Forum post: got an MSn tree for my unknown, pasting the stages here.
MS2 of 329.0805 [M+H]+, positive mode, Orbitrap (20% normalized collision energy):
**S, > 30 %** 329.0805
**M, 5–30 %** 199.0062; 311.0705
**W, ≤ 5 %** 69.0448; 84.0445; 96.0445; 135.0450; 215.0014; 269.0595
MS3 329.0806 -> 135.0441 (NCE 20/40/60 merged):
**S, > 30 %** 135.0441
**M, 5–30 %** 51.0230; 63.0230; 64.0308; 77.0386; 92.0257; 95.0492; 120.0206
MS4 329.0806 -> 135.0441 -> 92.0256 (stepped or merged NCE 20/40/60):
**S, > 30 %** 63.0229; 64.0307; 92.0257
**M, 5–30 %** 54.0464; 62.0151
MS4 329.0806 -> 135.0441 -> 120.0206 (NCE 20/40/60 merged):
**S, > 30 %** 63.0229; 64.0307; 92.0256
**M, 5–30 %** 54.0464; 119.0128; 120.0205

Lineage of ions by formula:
C13H17N2O6S+ -(C5H10N2O4S)-> C8H7O2+ -(C2H3O)-> C6H4O+
C13H17N2O6S+ -(C5H10N2O4S)-> C8H7O2+ -(CH3)-> C7H4O2+
Formula	C13H16N2O6S
Smiles	C1C(=O)N(C)CC1NS(=O)(=O)c1ccc(OC)c(C(=O)O)c1
Name	2-methoxy-5-[(1-methyl-5-oxopyrrolidin-3-yl)sulfamoyl]benzoic acid
